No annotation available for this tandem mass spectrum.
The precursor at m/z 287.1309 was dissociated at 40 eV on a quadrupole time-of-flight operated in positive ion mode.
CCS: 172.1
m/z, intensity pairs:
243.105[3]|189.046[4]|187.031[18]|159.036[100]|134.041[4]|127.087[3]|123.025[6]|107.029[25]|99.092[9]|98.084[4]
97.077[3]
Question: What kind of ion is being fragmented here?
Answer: [M+H]+
Question: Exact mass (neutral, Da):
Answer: 286.1230
Question: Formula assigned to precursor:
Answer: C15H16FN4O+
Question: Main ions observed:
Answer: 187.031 C10H4FN2O+, 159.036 C9H4FN2+, 134.041 C8H5FN+, 99.092 C5H11N2+, 98.084 C5H10N2+
Question: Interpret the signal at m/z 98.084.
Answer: C5H10N2+
Question: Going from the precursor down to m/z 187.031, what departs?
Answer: C5H12N2
Question: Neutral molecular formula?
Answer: C15H15FN4O
Question: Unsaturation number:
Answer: 10
Question: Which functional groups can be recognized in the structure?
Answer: tertiary amine, aniline nitrogen, nitrile, benzene ring, piperazine, aryl fluoride
Question: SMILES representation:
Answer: c1cc(F)ccc1-c1nc(C#N)c(N2CCN(C)CC2)o1
